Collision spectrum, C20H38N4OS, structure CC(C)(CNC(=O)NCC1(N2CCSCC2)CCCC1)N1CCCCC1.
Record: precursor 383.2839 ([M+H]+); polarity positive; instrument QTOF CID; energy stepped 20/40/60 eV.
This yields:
81.0708: 3 (C6H9+)
86.0975: 25 (C5H12N+)
98.0972: 5 (C6H12N+)
104.0539: 10 (C4H10NS+)
140.1444: 6 (C9H18N+)
157.1708: 3 (C9H21N2+)
183.1502: 100 (C10H19N2O+)
184.1163: 10 (C10H18NS+)
195.1502: 6 (C11H19N2O+)
201.1426: 8 (C10H21N2S+)
227.1220: 13 (C11H19N2OS+)
383.2845: 93 (C20H39N4OS+)
Ion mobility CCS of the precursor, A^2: 195.1
